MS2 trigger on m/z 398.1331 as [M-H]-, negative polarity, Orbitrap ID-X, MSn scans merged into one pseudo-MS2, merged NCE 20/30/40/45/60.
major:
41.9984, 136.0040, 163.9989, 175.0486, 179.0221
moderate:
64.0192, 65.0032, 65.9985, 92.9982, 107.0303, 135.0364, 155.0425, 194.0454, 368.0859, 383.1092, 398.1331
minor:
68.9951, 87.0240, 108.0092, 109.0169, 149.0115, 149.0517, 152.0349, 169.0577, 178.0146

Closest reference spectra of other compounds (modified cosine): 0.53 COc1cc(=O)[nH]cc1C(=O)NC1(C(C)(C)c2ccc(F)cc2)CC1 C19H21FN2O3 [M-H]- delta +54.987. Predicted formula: C18H20F3N3O4. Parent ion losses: CH3 (a methyl radical) to 383.1092. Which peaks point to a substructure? 41.9984 = cyanate. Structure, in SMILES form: COc1cc(NC(=O)Cn2nc(C(F)(F)F)c3c2CCC3)cc(OC)c1OC. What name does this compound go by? 2-[3-(trifluoromethyl)-5,6-dihydrocyclopenta[c]pyrazol-1(4H)-yl]-N-(3,4,5-trimethoxyphenyl)acetamide.
